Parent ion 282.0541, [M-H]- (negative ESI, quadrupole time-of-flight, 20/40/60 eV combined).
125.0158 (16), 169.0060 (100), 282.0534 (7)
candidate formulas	C13H14ClNO4 (+0.9 ppm), C10H16F2NO2PS (+2.2 ppm), C9H12F3N3O2S (+4.0 ppm); 35 CHNOPSFCl formulas within 10 ppm
formula	C13H14ClNO4
precursor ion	C13H13ClNO4-
fragments	125.0158 C7H6Cl-
name	4-(3-chloro-4-methylbenzoyl)morpholine-3-carboxylic acid
smiles	Cc1ccc(C(=O)N2CCOCC2C(=O)O)cc1Cl
